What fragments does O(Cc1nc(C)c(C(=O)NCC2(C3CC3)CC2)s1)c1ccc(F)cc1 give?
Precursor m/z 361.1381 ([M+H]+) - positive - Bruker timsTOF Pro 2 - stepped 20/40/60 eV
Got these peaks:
TALL: 112.0221 / 138.0380 / 249.1063 / 250.1143 / 361.1386
MEDIUM: 110.0968 / 113.0296 / 139.0161 / 140.0173 / 156.0361 / 193.0441 / 221.1117
